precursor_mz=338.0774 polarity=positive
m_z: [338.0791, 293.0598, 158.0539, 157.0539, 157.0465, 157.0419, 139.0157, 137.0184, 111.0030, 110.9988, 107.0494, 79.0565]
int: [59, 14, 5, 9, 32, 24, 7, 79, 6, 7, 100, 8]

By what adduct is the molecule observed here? [M+H]+. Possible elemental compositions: C17H11N3O5 (+0.8 ppm), C15H13F2N3O2S (+1.4 ppm), C10H17ClN5O4P (-1.6 ppm), C9H16Cl2F3N5O (+5.1 ppm), C8H18Cl2FN5O4 (-5.5 ppm); 96 CHNOPSFCl formulas within 10 ppm. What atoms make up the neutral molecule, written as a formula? C15H13F2N3O2S. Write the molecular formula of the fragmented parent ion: C15H14F2N3O2S+. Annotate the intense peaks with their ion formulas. 157.0465 C8H7F2O+, 107.0494 C7H7O+. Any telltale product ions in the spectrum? 107.0494 = hydroxybenzyl. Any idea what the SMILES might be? O=C(Cc1cn2ccsc2n1)NCc1ccc(OC(F)F)cc1. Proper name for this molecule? N-{[4-(difluoromethoxy)phenyl]methyl}-2-{imidazo[2,1-b][1,3]thiazol-6-yl}acetamide. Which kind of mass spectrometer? Bruker timsTOF Pro 2. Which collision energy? stepped 20/40/60 eV. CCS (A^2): 172.3.
